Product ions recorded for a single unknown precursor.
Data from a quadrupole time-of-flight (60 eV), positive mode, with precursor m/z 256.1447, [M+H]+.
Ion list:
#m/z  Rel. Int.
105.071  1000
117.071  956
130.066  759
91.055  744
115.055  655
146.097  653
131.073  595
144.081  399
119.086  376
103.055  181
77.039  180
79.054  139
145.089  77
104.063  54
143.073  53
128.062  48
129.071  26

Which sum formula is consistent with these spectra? C15H17N3O. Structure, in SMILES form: c1ccc2c(c1)CCN(Cc1nnc(C3CC3)o1)C2.
